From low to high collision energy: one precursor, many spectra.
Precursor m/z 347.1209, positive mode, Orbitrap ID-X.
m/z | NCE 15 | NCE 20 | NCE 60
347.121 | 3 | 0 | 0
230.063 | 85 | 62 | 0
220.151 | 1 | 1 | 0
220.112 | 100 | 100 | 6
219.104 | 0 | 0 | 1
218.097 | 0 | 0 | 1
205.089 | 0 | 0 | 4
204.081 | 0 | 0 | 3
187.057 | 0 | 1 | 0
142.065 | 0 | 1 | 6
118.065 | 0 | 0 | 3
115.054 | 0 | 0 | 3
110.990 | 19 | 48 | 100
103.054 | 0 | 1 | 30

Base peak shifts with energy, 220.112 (C16H14N+) first, then 110.990 (C5H3OS+) at the top of the ramp.
1. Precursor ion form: [M+H]+
2. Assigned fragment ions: 230.063 C13H12NOS+, 220.112 C16H14N+, 110.990 C5H3OS+, 103.054 C8H7+
3. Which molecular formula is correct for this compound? C21H18N2OS
4. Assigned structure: O=C(NCC(c1ccccc1)c1c[nH]c2ccccc12)c1cccs1
